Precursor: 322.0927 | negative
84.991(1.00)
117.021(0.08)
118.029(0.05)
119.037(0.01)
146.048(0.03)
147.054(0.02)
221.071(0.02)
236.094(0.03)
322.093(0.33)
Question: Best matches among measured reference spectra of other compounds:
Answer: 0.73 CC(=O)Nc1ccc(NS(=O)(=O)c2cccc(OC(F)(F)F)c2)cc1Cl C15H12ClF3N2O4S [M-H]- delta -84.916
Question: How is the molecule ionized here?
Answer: [M-H]-
Question: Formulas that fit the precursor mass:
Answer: C15H17NO7 (-1.6 ppm), C14H12F3N5O (+1.8 ppm), C12H17F3N3O2P (-3.3 ppm); 55 CHNOPSFCl formulas within 10 ppm
Question: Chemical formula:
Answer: C14H12F3N5O
Question: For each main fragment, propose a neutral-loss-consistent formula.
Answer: 236.094 C13H10N5-; 117.021 C5HN4-; 84.991 CF3O-
Question: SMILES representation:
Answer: CN(Cc1ccccc1OC(F)(F)F)c1ncnc2nc[nH]c12
Question: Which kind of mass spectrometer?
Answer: Bruker timsTOF Pro 2
Question: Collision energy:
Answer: 20/40/60 eV combined
Question: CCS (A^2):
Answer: 170.0
